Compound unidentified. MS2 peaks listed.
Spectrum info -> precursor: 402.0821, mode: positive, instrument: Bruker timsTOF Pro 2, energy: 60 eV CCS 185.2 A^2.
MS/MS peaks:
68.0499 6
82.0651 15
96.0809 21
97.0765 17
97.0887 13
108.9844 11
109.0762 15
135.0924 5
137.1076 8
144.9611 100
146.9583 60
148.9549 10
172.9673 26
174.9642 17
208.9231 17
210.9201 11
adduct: [M+H]+
formula: C17H21Cl2N3O2S
rdbe: 8
smiles: Cc1cc(C)n(CC2CCN(S(=O)(=O)c3cc(Cl)ccc3Cl)CC2)n1
name: 1-(2,5-dichlorobenzenesulfonyl)-4-[(3,5-dimethyl-1H-pyrazol-1-yl)methyl]piperidine
